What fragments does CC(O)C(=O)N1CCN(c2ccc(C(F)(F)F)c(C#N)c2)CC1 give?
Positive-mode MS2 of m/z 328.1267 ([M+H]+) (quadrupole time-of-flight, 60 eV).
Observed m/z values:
125.021 18
134.040 8 C8H5FN+
152.031 100
153.046 35
155.061 16
156.056 15
169.077 19 C11H9N2+
170.022 37 C8H3F3N+
170.072 8
173.051 14 C10H6FN2+
179.042 9 C9H5F2N2+
187.069 12
193.058 68
197.032 47 C9H4F3N2+
225.064 8 C11H8F3N2+
238.056 8
CCS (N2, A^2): 176.5
